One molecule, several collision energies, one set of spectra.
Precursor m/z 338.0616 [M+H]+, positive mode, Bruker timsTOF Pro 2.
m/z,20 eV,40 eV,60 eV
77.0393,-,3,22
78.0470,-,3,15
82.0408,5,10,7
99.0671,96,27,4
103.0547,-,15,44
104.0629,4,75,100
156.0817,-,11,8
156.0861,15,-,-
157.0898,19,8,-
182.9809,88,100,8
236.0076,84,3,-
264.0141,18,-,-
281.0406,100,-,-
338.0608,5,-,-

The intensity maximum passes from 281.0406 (C11H14BrN4+) at low energy to 104.0629 (C8H8+) at high energy.
Molecular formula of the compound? C13H16BrN5O
Candidate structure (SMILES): CNC(=O)NCc1cn(C(C)c2ccccc2Br)nn1
Name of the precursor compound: 1-({1-[(1S)-1-(2-bromophenyl)ethyl]-1H-1,2,3-triazol-4-yl}methyl)-3-methylurea
